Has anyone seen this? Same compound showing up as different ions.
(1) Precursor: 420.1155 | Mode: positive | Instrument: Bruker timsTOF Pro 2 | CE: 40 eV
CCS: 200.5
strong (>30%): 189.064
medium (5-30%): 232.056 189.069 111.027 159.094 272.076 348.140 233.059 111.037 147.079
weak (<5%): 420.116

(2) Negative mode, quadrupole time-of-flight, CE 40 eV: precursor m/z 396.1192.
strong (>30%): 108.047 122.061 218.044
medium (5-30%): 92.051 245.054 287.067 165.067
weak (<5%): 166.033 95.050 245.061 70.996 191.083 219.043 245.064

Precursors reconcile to 397.1263 from 420.1155 as [M+Na]+, 397.1265 from 396.1192 as [M-H]-.
Question: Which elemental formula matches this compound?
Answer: C21H20FN3O2S
Question: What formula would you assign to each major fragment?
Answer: from the [M+Na]+ precursor, 189.064 C8H10N2NaO2+
Question: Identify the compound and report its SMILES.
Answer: Cc1ccn(CC(=O)NC2CCCc3nc(-c4ccc(F)cc4)sc32)c(=O)c1
